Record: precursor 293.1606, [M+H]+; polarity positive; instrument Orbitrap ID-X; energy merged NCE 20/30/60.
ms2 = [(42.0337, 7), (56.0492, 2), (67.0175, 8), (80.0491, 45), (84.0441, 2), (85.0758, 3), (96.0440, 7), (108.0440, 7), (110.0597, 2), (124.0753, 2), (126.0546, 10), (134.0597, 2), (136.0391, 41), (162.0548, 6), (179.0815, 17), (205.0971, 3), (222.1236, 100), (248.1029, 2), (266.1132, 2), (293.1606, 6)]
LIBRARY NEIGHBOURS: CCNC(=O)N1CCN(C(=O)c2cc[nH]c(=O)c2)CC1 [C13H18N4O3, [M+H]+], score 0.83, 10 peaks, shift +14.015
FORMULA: C14H20N4O3
FRAGMENTS: 222.1236 C11H16N3O2+, 179.0815 C9H11N2O2+, 136.0391 C7H6NO2+, 126.0546 C6H8NO2+, 108.0440 C6H6NO+, 96.0440 C5H6NO+, 80.0491 C5H6N+, 67.0175 C4H3O+
NAME: N-ethyl-4-(1-methyl-2-oxo-1,2-dihydropyridine-4-carbonyl)piperazine-1-carboxamide
SMILES: CCNC(=O)N1CCN(C(=O)c2ccn(C)c(=O)c2)CC1
